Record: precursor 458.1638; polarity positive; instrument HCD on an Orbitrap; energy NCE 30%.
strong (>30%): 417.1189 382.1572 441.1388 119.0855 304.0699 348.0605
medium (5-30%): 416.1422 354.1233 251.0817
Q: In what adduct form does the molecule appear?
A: [M+H]+
Q: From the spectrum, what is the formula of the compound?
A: C25H23N5O2S
Q: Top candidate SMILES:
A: Cn1cc(C2=C(c3cn(CCCSC(=N)N)c4ccccc34)C(=O)NC2=O)c2ccccc21
Q: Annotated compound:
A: bisindolylmaleimide IX
